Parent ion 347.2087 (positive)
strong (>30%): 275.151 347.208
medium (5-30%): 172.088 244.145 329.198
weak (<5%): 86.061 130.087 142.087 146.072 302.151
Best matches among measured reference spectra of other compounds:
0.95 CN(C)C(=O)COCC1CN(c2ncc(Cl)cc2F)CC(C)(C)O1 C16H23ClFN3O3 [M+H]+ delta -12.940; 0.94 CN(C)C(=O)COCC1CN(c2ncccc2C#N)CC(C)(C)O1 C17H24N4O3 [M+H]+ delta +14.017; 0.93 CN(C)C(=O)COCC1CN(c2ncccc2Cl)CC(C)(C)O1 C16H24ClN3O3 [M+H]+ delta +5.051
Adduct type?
[M+H]+
Determine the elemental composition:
C18H26N4O3
What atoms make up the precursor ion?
C18H27N4O3+
Which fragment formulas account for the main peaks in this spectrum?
329.198 C18H25N4O2+, 275.151 C14H19N4O2+, 244.145 C14H18N3O+, 172.088 C10H10N3+, 142.087 C7H12NO2+
Losses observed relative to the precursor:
H2O (water) to 329.198
Which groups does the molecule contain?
amide; nitrile; pyridine; morpholine
Annotated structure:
Cc1ccnc(N2CC(COCC(=O)N(C)C)OC(C)(C)C2)c1C#N
MS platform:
Bruker timsTOF Pro 2
Energy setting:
20 eV
Collision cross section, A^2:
182.0
